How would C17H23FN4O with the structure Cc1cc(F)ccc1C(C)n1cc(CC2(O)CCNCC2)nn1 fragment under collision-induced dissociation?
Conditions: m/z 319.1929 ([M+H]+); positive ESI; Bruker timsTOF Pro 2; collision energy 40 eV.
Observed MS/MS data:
Tall (above 30% of base peak):
136.088 137.077 [C9H10F+]
Medium (5-30%):
91.055 115.055 117.071 135.061 [C9H8F+]
Short (below 5%):
93.058 94.065 [C6H8N+] 108.082 165.115
